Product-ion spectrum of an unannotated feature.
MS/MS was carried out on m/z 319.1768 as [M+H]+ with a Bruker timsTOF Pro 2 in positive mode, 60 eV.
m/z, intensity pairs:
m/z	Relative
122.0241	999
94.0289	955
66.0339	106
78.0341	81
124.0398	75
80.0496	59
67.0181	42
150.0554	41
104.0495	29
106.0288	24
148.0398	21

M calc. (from [M+H]+): 319.1768 - 1.0073 = 318.1695 Da
Formula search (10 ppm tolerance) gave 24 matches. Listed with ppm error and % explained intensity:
C16H22N4O3 +1.0 ppm, 100%
C9H22N10OS -1.1 ppm, 100%
C10H23N8O2P +4.3 ppm, 99%
C9H19FN10O2 +5.9 ppm, 99%
C12H18N10O +9.5 ppm, 100%
Candidates C16H22N4O3 and C12H18N10O explain the spectrum equally; C16H22N4O3 is correct (+1.0 ppm, RDBE 8).
Interpreting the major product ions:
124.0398 C6H6NO2+, loss of C10H17N3O
122.0241 C6H4NO2+, loss of C10H19N3O
94.0289 C5H4NO+, loss of C11H19N3O2
78.0341 C5H4N+, loss of C11H19N3O3
66.0339 C4H4N+, loss of C12H19N3O3
Pieces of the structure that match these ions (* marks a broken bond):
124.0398 *Oc1ncccc1C(*)=O
122.0241 *Oc1ncccc1C(*)=O
94.0289 *Oc1ncccc1*
78.0341 *c1cccnc1*
So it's O=C(NCCCc1nc(C(C)C)no1)c1cccnc1OCC, which fits C16H22N4O3.
